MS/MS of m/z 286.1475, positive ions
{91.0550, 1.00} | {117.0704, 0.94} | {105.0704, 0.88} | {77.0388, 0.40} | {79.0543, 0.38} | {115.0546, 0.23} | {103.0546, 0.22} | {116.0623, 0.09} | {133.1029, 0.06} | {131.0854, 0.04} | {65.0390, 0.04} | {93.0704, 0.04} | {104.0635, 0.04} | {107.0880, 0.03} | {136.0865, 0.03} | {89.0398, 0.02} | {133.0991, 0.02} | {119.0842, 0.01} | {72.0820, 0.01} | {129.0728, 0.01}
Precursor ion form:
[M+H]+
Which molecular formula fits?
C14H23NO3S
Identify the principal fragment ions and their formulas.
117.0704 C9H9+, 116.0623 C9H8+, 115.0546 C9H7+, 91.0550 C7H7+, 77.0388 C6H5+
Informative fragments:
91.0550 = benzyl/tropylium, 77.0388 = phenyl
SMILES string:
C(C)(C)c1ccc(C)c(S(=O)(=O)NC(CC)CO)c1
Which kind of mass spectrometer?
Bruker timsTOF Pro 2
Collision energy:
60 eV
Collision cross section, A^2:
165.7
